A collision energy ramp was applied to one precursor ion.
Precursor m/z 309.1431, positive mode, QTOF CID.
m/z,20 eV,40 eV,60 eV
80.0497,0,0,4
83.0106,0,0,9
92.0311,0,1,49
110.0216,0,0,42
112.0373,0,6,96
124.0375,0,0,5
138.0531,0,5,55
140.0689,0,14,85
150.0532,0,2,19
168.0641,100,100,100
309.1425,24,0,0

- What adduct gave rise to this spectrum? [M+H]+
- Major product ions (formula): 168.0641 C6H9F3NO+; 150.0532 C6H7F3N+; 140.0689 C5H9F3N+; 138.0531 C5H7F3N+; 112.0373 C3H5F3N+; 110.0216 C3H3F3N+; 92.0311 C3H4F2N+
- Provide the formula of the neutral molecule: C13H19F3N2O3
- SMILES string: O=C(NC1CC2CCC1O2)C1COCCN1CC(F)(F)F
